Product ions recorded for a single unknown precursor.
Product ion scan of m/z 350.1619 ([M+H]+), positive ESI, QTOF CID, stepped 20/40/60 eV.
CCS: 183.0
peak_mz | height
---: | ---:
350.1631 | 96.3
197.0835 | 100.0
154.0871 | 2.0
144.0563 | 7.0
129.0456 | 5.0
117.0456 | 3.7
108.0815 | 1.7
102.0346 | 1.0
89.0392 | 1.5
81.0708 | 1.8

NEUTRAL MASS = 349.1539
PRECURSOR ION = C19H20N5O2+
FRAGMENTS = 197.0835 C11H9N4+
FORMULA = C19H19N5O2
RDBE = 13
GROUPS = imide, benzene ring, pyrimidine
SMILES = c1nc2ccccc2c2nc(C(C)N3C(=O)C4CCCCC4C3=O)nn12
